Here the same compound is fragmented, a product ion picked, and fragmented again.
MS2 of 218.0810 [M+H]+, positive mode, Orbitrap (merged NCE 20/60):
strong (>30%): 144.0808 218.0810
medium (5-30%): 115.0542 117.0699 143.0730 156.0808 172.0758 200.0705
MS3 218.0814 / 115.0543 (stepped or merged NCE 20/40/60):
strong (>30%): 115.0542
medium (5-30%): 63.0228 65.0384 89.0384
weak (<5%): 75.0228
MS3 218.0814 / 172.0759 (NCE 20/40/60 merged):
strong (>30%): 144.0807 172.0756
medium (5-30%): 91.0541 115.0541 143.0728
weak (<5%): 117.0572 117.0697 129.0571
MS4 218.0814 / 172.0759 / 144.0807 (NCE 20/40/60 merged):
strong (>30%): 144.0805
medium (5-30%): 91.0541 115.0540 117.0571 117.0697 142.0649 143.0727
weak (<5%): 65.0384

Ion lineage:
C12H12NO3+, minus CH2O2 gives C11H10NO+, minus CO gives C10H10N+
Question: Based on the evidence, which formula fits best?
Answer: C12H11NO3
Question: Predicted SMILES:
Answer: Cc1cc(C)c2[nH]cc(C(=O)O)c(=O)c2c1
